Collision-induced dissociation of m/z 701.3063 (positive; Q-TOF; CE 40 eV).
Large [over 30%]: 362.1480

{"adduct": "[2M+Na]+", "formula": "C19H21N3O3", "fragments": "362.1480 C19H21N3NaO3+"}
